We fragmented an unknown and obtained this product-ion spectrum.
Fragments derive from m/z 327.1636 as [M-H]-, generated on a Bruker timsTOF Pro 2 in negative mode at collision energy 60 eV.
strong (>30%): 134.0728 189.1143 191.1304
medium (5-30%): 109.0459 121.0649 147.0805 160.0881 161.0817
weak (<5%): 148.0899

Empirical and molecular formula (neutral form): C18H21FN4O
Deduced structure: O=C(Cc1ccccc1F)N1CCC(c2n[nH]c(C3CC3)n2)CC1
Best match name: 1-[4-(5-cyclopropyl-1H-1,2,4-triazol-3-yl)piperidin-1-yl]-2-(2-fluorophenyl)ethan-1-one
